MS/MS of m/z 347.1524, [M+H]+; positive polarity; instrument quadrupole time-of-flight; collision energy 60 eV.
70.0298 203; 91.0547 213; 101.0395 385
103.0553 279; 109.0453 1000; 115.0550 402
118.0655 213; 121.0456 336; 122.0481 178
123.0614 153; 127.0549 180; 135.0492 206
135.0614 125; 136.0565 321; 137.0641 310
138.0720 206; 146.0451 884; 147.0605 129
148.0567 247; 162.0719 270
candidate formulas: C14H26ClF3N2S (-1.8 ppm), C17H19FN4O3 (+2.9 ppm), C17H22ClF3N2 (+8.0 ppm); 69 CHNOPSFCl formulas within 10 ppm
formula: C17H19FN4O3
fragments: 136.0565 C8H7FN+, 121.0456 C8H6F+, 109.0453 C7H6F+
groups: urea; benzene ring; morpholine; aryl fluoride
smiles: O=C(NCc1nc(C2CC2)no1)N1CCOC(c2cccc(F)c2)C1
